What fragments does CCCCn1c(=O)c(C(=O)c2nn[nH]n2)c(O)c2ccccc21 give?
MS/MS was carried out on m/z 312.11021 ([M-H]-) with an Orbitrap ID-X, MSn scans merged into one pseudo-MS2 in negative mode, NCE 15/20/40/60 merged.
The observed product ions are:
# m/z,Relative intensity
115.04284,74
143.03765,86
144.04548,94
171.03249,47
172.04030,49
199.02730,917
200.03519,32
256.09792,999
284.10427,21
312.10933,30
